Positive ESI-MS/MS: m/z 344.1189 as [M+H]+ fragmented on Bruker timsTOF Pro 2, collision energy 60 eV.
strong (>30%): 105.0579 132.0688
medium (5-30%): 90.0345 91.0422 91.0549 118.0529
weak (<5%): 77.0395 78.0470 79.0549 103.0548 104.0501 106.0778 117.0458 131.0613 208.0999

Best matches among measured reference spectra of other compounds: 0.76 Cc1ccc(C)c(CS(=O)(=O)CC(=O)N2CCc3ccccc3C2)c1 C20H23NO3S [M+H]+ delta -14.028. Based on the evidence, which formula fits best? C16H17N5O2S. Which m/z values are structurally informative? 77.0395 = phenyl. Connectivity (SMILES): Cc1ccc(C)c(S(=O)(=O)Nc2cccc(-c3nnnn3C)c2)c1. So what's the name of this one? 2,5-dimethyl-N-[3-(1-methyl-1H-1,2,3,4-tetrazol-5-yl)phenyl]benzene-1-sulfonamide.
